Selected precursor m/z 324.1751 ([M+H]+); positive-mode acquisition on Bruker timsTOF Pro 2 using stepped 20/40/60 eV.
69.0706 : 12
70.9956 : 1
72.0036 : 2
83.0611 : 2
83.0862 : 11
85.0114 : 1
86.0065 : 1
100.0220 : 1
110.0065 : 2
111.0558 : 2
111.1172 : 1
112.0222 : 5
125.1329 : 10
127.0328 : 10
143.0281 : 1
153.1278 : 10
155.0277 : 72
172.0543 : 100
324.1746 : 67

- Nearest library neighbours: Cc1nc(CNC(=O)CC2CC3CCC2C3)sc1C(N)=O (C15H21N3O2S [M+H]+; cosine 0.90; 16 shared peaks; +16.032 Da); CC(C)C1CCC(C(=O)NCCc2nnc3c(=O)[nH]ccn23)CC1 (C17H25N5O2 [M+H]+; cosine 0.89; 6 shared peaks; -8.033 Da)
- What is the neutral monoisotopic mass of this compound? 323.1667
- Which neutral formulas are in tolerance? C9H25N9S2 (+1.2 ppm), C16H22F5N (+1.8 ppm), C14H19F2N7 (+2.5 ppm), C16H25N3O2S (+3.3 ppm), C21H25NS (-9.1 ppm); 27 CHNOPSFCl formulas within 10 ppm
- Top-ranked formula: C16H25N3O2S
- Peak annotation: 172.0543 C6H10N3OS+, 155.0277 C6H7N2OS+, 125.1329 C9H17+, 83.0862 C6H11+, 69.0706 C5H9+
- Which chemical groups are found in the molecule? amide, thiazole
- Elucidated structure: Cc1nc(CNC(=O)CC2CCCC(C)(C)C2)sc1C(N)=O
